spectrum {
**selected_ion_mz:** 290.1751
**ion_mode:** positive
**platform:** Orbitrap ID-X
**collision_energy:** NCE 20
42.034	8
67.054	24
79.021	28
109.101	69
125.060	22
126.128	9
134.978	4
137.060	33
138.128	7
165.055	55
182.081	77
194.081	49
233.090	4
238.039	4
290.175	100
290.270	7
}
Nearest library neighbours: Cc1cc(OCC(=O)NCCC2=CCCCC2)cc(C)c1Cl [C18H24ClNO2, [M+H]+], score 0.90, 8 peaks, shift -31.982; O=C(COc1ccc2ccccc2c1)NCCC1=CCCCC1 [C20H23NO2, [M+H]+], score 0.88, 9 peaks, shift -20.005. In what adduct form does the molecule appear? [M+H-H2O]+. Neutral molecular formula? C17H25NO4. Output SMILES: c1(OC)cccc(OCC(=O)NCC(O)C2CCCCC2)c1.
